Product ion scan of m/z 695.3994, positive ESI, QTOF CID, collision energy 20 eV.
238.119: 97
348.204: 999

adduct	[2M+H]+
neutral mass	347.1957
formula	C17H25N5O3
fragments	348.204 C17H26N5O3+, 238.119 C11H16N3O3+
rdbe	8
smiles	Cc1nn(C)c(C)c1C1C(CN2C(=O)NC(C)(C)C2=O)CC(=O)N1C
